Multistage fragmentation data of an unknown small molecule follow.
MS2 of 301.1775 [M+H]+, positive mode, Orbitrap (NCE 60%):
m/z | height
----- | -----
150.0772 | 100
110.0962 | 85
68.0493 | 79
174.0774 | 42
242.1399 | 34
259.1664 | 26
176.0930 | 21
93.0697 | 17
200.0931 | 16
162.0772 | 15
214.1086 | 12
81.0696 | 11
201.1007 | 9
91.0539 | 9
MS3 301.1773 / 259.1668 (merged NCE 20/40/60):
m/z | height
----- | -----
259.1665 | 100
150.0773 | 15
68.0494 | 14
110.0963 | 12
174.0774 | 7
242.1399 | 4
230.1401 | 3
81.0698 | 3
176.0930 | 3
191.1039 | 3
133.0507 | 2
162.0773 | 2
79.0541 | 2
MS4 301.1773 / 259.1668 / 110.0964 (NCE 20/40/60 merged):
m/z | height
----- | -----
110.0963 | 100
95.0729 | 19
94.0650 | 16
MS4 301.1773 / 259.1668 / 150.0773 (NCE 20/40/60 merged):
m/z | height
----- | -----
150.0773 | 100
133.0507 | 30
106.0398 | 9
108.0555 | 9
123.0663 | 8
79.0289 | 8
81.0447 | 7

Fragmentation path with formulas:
C15H21N6O+, minus C2H2O gives C13H19N6+, minus C6H7N5 gives C7H12N+
C15H21N6O+, minus C2H2O gives C13H19N6+, minus C7H11N gives C6H8N5+
Formula	C15H20N6O
Smiles	CC(=O)N1CC2CC(C)N(c3ncnc4ncn(C)c34)C2C1
